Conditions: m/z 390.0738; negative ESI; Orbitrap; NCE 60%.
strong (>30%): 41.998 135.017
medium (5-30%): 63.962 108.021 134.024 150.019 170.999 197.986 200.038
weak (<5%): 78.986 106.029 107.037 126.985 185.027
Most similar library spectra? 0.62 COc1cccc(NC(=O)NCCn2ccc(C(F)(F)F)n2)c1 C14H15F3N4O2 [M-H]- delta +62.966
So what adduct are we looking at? [M-H]-
Candidate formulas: C14H27Cl2NO3S2 (+0.3 ppm), C15H16F3N3O4S (-0.7 ppm), C12H20ClF6NO2S (+0.8 ppm), C21H9N7O2 (-1.8 ppm), C17H17ClF3NO4 (+3.2 ppm); 90 CHNOPSFCl formulas within 5 ppm
Composition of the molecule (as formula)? C15H16F3N3O4S
Formula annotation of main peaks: 200.038 C8H10NO3S-, 197.986 C7H4NO4S-, 170.999 C6H5NO3S-, 135.017 C4H2F3N2-, 126.985 C5H3O2S-, 107.037 C6H5NO-, 63.962 O2S-, 41.998 CNO-
The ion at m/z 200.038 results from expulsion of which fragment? C7H5F3N2O
Rings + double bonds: 8
In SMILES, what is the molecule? CCOc1cccc(S(=O)(=O)NC(=O)C(C)n2ccc(C(F)(F)F)n2)c1
